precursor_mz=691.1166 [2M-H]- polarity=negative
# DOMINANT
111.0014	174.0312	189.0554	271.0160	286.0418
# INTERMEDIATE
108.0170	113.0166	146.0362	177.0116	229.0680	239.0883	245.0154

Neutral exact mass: 346.0623. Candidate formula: C16H14N2O5S. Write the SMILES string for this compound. s1cc(C(=O)O)nc1CNC(=O)C1=Cc2cccc(OC)c2OC1. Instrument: Bruker timsTOF Pro 2. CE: 60 eV. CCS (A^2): 265.1.
